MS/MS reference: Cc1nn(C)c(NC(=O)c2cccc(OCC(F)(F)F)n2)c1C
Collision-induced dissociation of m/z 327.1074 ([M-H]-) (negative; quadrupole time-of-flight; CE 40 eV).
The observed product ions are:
- big peaks, 30-100%: 136.020
- mid-size peaks, 5-30%: 116.015, 307.100
- small peaks, 0-5%: 68.996, 223.062, 257.105, 287.093, 327.112
